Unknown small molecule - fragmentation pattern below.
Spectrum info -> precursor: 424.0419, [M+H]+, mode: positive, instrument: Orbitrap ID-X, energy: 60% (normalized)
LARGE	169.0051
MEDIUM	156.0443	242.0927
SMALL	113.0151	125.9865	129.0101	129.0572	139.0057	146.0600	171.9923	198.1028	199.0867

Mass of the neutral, [M+H]+ basis: 424.0419 - 1.0073 = 423.0346 Da
Allowing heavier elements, C18H19BrClN3O2 fits at -0.7 ppm (RDBE 10).
Candidate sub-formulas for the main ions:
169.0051 C8H6ClO2+, loss of C10H14BrN3
125.9865 C6H3ClO+, loss of C12H17BrN3O
113.0151 C6H6Cl+, loss of C12H14BrN3O2
Here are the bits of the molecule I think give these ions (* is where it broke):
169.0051 *C(=O)c1cc(Cl)ccc1OC
125.9865 *Oc1ccc(Cl)cc1*
113.0151 *c1ccc(Cl)cc1*
Structure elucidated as C12CCC(CC(n3cc(Br)cn3)C1)N2C(=O)c1cc(Cl)ccc1OC; its formula is C18H19BrClN3O2.
